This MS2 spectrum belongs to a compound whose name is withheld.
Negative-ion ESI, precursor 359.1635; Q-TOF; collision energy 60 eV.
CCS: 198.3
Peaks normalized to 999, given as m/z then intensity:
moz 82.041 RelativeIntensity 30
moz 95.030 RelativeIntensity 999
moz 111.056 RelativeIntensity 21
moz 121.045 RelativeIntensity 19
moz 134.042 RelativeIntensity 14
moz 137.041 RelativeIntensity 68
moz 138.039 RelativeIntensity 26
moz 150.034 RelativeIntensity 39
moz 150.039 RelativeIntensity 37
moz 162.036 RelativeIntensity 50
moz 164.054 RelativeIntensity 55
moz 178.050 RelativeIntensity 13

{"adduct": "[M-H]-", "formula": "C17H21FN6O2", "rdbe": "10", "smiles": "CC(NC(=O)N1CCN(C(=O)c2ccc(F)cc2)CC1)c1ncnn1C"}
